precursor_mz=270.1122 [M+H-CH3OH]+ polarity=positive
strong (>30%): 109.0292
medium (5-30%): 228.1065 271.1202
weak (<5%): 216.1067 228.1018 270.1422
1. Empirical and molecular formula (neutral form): C17H19NO4
2. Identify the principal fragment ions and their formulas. 228.1018 C14H14NO2+, 109.0292 C6H5O2+
3. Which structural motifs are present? ester, amide, methoxy, benzene ring, furan
4. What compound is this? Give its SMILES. COC(=O)CCN(C(=O)c1coc(C)c1)c1ccccc1C
5. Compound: methyl 3-[1-(5-methylfuran-3-yl)-N-(2-methylphenyl)formamido]propanoate
6. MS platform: Bruker timsTOF Pro 2
7. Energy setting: 20 eV
8. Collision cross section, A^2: 157.9
